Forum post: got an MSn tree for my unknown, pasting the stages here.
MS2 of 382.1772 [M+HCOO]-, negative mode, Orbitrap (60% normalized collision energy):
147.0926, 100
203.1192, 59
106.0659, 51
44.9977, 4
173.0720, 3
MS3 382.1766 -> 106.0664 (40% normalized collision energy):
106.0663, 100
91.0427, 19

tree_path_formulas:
C21H24N3O4- -(C14H16N2O4)-> C7H8N-
FORMULA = C20H23N3O2
SMILES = C1CCc2ccc(NC(=O)Nc3cccc(C)c3)cc2N1C(=O)CC
